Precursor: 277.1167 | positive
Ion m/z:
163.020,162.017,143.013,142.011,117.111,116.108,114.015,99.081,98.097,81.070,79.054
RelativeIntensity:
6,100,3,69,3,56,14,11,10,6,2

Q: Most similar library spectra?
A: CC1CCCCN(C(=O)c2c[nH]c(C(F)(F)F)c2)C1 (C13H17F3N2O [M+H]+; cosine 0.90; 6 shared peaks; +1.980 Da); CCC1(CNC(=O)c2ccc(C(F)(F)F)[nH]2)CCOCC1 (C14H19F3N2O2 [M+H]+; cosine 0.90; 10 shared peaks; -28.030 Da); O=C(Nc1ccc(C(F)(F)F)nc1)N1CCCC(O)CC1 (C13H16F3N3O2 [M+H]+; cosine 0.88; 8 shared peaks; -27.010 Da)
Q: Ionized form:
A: [M+H]+
Q: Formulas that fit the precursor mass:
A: C12H15F3N2O2 (+3.1 ppm), C12H18F2N2OS (-5.0 ppm), C6H18ClFN6O3 (-6.8 ppm); 22 CHNOPSFCl formulas within 10 ppm
Q: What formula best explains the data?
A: C12H15F3N2O2
Q: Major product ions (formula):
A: 162.017 C6H3F3NO+, 116.108 C6H14NO+, 114.015 C5H2F2N+
Q: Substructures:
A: amide, trifluoromethyl
Q: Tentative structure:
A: O=C(NCCC1CCOC1)c1ccc(C(F)(F)F)[nH]1
Q: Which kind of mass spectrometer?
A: Bruker timsTOF Pro 2
Q: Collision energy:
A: 40 eV
Q: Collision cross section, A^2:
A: 158.4
